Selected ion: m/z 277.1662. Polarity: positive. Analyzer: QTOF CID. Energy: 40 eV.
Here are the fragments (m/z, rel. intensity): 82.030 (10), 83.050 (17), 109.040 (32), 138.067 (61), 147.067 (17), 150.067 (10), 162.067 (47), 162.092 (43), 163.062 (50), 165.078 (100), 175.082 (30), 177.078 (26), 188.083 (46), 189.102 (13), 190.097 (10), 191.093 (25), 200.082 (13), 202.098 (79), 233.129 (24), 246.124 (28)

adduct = [M+H]+
candidate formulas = C14H20N4O2 (+1.1 ppm), C11H21FN4O3 (-3.1 ppm), C9H21ClN8 (+4.2 ppm); 9 CHNOPSFCl formulas within 10 ppm
formula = C14H20N4O2
groups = pyrimidine
smiles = Cc1noc2ncnc(N(C)CCC3CCOCC3)c12
